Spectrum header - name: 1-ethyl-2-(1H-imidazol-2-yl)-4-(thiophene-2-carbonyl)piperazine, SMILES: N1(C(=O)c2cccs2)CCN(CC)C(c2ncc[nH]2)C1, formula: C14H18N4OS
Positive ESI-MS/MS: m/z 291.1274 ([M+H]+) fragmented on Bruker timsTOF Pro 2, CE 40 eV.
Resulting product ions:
69.045	6	C3H5N2+
97.076	10	C5H9N2+
110.990	100	C5H3OS+
111.092	20	C6H11N2+
112.100	85	C6H12N2+
194.051	3	C9H10N2OS+
223.090	16	C11H15N2OS+
CCS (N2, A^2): 163.1
